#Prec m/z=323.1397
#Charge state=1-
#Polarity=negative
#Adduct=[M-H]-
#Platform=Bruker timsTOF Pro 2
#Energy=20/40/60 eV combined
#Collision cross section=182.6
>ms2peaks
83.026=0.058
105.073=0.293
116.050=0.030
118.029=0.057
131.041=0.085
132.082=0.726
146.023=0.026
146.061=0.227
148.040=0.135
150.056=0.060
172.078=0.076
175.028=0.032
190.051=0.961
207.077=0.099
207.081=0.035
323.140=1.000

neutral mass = 324.1474
precursor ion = C19H19N2O3-
formula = C19H20N2O3
rdbe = 11
smiles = COc1cccc(C(=O)NCC(=O)NCC2Cc3ccccc32)c1
